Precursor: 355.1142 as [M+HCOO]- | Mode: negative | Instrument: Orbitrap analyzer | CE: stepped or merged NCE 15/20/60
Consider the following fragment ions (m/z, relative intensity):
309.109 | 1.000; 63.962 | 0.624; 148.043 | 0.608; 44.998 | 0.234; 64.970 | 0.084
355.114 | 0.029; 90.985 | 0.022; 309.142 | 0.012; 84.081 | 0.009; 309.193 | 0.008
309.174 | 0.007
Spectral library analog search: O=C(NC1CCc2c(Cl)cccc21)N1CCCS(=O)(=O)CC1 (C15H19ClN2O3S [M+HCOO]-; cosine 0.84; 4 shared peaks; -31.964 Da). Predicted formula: C12H20F2N2O3S. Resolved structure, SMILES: O=C(NC1CCC(F)(F)CC1)N1CCCS(=O)(=O)CC1.
